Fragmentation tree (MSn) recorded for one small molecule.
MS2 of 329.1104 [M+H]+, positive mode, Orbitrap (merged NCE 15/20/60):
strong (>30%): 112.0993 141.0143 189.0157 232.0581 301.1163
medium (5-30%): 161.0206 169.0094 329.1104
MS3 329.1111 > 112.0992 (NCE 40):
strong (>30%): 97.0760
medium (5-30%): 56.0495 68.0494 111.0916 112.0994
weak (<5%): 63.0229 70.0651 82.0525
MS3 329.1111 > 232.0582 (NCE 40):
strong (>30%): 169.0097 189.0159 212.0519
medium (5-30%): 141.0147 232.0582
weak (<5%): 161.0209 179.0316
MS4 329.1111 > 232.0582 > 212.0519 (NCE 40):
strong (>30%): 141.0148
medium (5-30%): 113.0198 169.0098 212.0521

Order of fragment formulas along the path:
C15H16F3N2O3+ -(C9H4F3O3)-> C6H12N2+
C15H16F3N2O3+ -(C5H7NO)-> C10H9F3NO2+ -(FH)-> C10H8F2NO2+
Formula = C15H15F3N2O3
Smiles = N1(C(=O)c2cc(O)ccc2C(F)(F)F)CCN(C2CC2)C(=O)C1
